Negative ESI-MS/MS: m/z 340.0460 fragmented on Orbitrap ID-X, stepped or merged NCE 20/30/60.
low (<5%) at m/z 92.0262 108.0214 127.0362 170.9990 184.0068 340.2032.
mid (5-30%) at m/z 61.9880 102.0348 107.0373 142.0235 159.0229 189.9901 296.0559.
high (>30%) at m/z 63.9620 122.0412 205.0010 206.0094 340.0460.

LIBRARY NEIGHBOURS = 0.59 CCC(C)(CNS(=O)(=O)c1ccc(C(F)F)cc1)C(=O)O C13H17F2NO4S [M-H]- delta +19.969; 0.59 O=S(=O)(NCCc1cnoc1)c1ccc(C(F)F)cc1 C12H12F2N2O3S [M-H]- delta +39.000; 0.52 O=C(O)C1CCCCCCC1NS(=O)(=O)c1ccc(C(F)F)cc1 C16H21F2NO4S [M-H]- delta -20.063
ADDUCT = [M-H]-
FORMULA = C15H13F2NO4S
FRAGMENTS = 296.0559 C14H12F2NO2S-, 206.0094 C7H6F2NO2S-, 205.0010 C7H5F2NO2S-, 189.9901 C7H4F2O2S-, 63.9620 O2S-
SMILES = O=C(O)c1cccc(CNS(=O)(=O)c2ccc(C(F)F)cc2)c1
